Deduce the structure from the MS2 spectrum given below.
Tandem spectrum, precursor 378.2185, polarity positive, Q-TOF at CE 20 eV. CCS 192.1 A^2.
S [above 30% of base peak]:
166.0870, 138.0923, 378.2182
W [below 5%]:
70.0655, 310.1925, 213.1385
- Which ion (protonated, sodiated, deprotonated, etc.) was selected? [M+H]+
- Calc. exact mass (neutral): 377.2103
- What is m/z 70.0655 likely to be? C4H8N+
- Identify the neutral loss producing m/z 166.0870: C14H16N2
- Class-specific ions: 70.0655 = pyrrolinium (proline/pyrrolidine immonium)
- Anyone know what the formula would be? C23H27N3O2
- Substructures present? amide; benzene ring; pyridine; piperidine; pyrrolidine
- Best-matching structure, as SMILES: C(=O)(C1CCCN1C(=O)C1CC1)N1CCC(c2cccc3cnccc23)CC1
